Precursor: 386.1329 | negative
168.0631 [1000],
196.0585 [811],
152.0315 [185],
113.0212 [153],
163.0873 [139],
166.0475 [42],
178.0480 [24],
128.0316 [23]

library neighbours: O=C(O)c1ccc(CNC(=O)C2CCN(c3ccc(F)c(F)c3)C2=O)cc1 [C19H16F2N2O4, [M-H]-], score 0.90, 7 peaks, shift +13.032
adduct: [M-H]-
candidate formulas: C9H22ClF4N7O3 (-1.8 ppm), C20H19F2N3O3 (+1.9 ppm), C18H24F2NO4P (-2.4 ppm); 110 CHNOPSFCl formulas within 10 ppm
formula: C20H19F2N3O3
precursor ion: C20H18F2N3O3-
fragments: 196.0585 C10H8F2NO-, 168.0631 C9H8F2N-, 152.0315 C8H4F2N-
smiles: O=C(NCCNC(=O)C1CCN(c2ccc(F)c(F)c2)C1=O)c1ccccc1
name: N-(2-{[1-(3,4-difluorophenyl)-2-oxopyrrolidin-3-yl]formamido}ethyl)benzamide
instrument: Bruker timsTOF Pro 2
collision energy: 40 eV
ccs: 195.3
